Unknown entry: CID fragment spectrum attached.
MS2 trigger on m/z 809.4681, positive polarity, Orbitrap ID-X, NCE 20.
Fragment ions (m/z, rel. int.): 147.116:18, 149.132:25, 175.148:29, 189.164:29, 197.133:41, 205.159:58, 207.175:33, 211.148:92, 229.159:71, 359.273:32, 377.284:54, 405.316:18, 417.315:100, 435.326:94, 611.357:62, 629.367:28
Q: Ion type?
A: [M+H]+
Q: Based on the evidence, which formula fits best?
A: C43H68O14
Q: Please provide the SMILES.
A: CCC(C)C(=O)OC1C(O)C2(COC(C)=O)C(O)CC3(C)C(=CCC4C5(C)CCC(OC6OC(C(=O)O)C(O)C(O)C6O)C(C)(CO)C5CCC43C)C2CC1(C)C
Q: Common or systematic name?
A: Gymnemic acid II
Q: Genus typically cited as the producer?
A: Gymnema
